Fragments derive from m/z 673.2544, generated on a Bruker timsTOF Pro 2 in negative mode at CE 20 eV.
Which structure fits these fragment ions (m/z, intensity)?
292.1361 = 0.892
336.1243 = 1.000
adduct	[2M-H]-
neutral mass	337.1314
formula	C20H19NO4
precursor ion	C40H37N2O8-
smiles	Cc1ccc2c(CC(=O)NC(C(=O)O)c3ccccc3)coc2c1C
name	2-[2-(6,7-dimethyl-1-benzofuran-3-yl)acetamido]-2-phenylacetic acid
